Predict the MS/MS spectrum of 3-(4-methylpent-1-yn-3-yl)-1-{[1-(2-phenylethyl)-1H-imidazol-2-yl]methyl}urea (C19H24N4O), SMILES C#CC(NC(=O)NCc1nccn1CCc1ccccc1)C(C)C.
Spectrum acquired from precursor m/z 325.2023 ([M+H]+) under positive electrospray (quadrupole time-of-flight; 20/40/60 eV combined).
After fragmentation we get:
**> 30 %** 105.0703 185.1083 202.1345
**5–30 %** 81.0454 169.0764 170.0836 228.1136 325.2032
